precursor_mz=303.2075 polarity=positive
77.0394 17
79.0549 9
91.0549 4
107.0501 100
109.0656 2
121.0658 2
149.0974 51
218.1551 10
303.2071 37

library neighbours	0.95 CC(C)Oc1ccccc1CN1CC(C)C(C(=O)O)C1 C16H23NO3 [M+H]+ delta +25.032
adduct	[M+H]+
formula	C18H26N2O2
fragments	218.1551 C14H20NO+, 149.0974 C10H13O+, 107.0501 C7H7O+, 79.0549 C6H7+, 77.0394 C6H5+
diagnostic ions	91.0549 = benzyl/tropylium; 77.0394 = phenyl
smiles	c1(CN2CCCC2C(=O)NC2CC2)ccccc1OC(C)C
instrument	Bruker timsTOF Pro 2
collision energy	stepped 20/40/60 eV
ccs	170.6
